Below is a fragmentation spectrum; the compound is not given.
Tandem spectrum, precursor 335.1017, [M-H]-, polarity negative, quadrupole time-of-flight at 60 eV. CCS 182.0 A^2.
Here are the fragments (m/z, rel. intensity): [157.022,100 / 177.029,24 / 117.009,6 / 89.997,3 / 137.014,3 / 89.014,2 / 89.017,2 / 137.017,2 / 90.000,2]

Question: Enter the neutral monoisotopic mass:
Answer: 336.1086
Question: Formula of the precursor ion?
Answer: C17H14F3N2O2-
Question: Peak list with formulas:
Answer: 177.029 C6H4F3N2O-; 157.022 C6H3F2N2O-; 117.009 C6HN2O-; 89.997 C5NO-
Question: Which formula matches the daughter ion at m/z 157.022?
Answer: C6H3F2N2O-
Question: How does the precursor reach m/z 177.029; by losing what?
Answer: C11H10O
Question: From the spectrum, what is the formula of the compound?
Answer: C17H15F3N2O2
Question: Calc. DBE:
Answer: 10
Question: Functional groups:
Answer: amide; benzene ring; pyridine; trifluoromethyl
Question: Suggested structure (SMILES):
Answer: O=C(Cc1ccc2c(c1)CCC2)Nc1cc(C(F)(F)F)c[nH]c1=O
